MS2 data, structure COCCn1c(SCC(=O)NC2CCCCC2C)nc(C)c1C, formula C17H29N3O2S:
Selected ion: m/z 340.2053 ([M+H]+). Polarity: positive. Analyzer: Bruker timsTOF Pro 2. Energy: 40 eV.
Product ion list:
{97.1018, 3}[C7H13+] {127.0331, 8}[C5H7N2S+] {128.0409, 30}[C5H8N2S+] {141.0489, 2}[C6H9N2S+] {152.0951, 2}[C8H12N2O+] {153.0489, 21}[C7H9N2S+] {153.1027, 6}[C8H13N2O+] {155.0645, 49}[C7H11N2S+] {169.0435, 4}[C7H9N2OS+] {185.0749, 79}[C8H13N2OS+] {199.0907, 14}[C9H15N2OS+] {226.1018, 4}[C10H16N3OS+] {227.0855, 100}[C10H15N2O2S+] {244.1122, 3}[C10H18N3O2S+] {340.2063, 2}[C17H30N3O2S+]
